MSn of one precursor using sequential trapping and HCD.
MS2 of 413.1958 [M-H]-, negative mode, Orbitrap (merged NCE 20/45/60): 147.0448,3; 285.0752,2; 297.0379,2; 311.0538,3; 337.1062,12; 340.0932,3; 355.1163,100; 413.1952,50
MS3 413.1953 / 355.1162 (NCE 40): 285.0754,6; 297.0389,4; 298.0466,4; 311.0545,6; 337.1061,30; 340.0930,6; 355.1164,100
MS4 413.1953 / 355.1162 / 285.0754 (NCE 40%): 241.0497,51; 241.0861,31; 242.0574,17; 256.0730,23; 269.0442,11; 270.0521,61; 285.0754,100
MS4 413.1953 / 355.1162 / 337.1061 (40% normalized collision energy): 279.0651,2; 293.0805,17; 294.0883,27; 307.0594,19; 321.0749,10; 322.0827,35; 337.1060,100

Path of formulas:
C24H29O6-, minus C4H10 gives C20H19O6-, minus C4H6O gives C16H13O5-
C24H29O6-, minus C4H10 gives C20H19O6-, minus H2O gives C20H17O5-
Question: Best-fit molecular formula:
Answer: C24H30O6
Question: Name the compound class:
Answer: Benzopyrans / 1-benzopyrans
Question: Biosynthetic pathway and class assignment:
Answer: Polyketides > Phloroglucinols > Dimeric phloroglucinols
Question: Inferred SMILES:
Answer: CC(C)C(=O)c1c(O)cc(O)c2c1OC1=C(C(=O)C(C)(C)C(=O)C1(C)C)C2C(C)C
Question: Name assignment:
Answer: Myrtucommulone B
Question: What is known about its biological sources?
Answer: Myrtus communis
